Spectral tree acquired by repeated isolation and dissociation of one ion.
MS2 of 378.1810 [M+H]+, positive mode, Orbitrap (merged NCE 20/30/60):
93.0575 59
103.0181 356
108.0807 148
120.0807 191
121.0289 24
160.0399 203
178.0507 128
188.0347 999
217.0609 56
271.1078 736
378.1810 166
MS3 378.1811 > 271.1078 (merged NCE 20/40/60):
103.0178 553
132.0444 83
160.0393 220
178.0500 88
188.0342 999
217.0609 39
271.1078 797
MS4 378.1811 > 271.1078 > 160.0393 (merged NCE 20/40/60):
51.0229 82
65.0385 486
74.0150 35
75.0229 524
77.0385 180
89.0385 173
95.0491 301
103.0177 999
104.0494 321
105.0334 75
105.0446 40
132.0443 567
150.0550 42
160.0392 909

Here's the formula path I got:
C22H24N3O3+ -(C7H9N)-> C15H15N2O3+ -(C6H9NO)-> C9H6NO2+
1. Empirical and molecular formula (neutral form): C22H23N3O3
2. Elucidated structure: O=C1c2cc(C(=O)N3CCC(N(C)c4ccccc4)CC3)ccc2C(=O)N1C
